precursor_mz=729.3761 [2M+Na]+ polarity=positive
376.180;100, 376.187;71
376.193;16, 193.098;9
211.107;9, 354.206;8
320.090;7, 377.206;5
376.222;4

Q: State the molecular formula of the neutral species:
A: C17H27N3O5
Q: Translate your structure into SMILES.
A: c1(C(=O)N2CCOC(CN(C)CC(=O)O)C2)cc(C(CC)CC)no1
Q: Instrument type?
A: Bruker timsTOF Pro 2
Q: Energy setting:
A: stepped 20/40/60 eV
Q: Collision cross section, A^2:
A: 264.9
